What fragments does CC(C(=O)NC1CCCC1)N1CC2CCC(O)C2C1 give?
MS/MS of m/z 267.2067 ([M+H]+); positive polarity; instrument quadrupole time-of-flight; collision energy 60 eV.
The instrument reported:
154.123  100, 81.070  29, 136.112  19, 91.055  16, 77.039  15, 93.070  14, 79.054  10, 110.097  5
